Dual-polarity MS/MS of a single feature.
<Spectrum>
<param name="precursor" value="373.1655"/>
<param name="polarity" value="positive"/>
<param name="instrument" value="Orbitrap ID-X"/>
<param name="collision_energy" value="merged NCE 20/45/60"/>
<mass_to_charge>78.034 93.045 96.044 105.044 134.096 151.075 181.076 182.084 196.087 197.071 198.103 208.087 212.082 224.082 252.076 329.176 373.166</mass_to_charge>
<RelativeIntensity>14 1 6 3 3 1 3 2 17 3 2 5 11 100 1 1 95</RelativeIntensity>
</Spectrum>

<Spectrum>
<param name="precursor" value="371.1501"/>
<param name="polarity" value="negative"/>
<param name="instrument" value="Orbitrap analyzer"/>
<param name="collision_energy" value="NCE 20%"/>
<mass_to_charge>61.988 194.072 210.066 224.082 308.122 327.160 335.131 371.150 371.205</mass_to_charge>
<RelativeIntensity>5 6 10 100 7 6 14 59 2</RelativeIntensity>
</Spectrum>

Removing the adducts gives 372.1582 from 373.1655 as [M+H]+, 372.1574 from 371.1501 as [M-H]-.
Formula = C22H20N4O2
Fragments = from the [M-H]- precursor, 327.160 C21H19N4-, 224.082 C13H10N3O-, 210.066 C12H8N3O-, 194.072 C12H8N3-
Smiles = c1ccccc1-n1c(=O)n(CC(=O)Nc2cccc(C)c2C)c2cccnc21
